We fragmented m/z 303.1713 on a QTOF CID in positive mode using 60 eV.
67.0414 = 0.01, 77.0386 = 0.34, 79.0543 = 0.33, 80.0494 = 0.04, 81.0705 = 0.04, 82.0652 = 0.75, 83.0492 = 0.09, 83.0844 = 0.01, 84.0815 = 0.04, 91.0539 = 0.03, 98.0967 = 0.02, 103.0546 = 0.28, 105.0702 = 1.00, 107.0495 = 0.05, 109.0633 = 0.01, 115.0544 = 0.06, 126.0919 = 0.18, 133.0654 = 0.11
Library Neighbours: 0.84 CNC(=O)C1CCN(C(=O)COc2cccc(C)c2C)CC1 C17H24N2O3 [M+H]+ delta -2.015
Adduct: [M+H]+
Formula: C17H22N2O3
Smiles: NC(=O)CC1CCN(C(=O)C2COc3ccccc3C2)CC1
